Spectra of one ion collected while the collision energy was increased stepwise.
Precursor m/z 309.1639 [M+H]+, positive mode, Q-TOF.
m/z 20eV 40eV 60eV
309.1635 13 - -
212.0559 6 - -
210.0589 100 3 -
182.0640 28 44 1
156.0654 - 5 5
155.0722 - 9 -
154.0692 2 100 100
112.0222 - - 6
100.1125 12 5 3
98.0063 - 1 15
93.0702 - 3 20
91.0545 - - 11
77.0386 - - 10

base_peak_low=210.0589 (C10H12NO2S+); base_peak_high=154.0692 (C8H12NS+)
- Key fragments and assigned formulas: 210.0589 C10H12NO2S+, 182.0640 C9H12NOS+, 154.0692 C8H12NS+, 100.1125 C6H14N+, 98.0063 C4H4NS+
- Deduce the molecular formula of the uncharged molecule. C16H24N2O2S
- Structural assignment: O=C(Cn1c2c(sc1=O)CCCCC2)N1CCCCCC1
